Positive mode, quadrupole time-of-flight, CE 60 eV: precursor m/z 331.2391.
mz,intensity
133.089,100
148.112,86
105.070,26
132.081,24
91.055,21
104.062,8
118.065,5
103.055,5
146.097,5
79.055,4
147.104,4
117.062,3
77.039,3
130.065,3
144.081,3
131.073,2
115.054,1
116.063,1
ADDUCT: [M+H]+
FORMULA: C20H30N2O2
FRAGMENTS: 148.112 C10H14N+, 133.089 C9H11N+, 105.070 C8H9+
DIAGNOSTIC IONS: 91.055 = benzyl/tropylium; 77.039 = phenyl
GROUPS: amide, tertiary amine, benzene ring, pyrrolidine
SMILES: c1ccc(CC(C(=O)N2CCC3(CC(OCC)C3)C2)N(C)C)cc1
